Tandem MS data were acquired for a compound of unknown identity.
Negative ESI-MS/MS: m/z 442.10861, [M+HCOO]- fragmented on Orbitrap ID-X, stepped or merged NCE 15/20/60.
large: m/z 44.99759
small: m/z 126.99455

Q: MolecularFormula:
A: C19H24ClNO4S
Q: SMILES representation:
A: Cc1cc(C)c(N(CC(O)COc2ccc(Cl)cc2)S(C)(=O)=O)c(C)c1
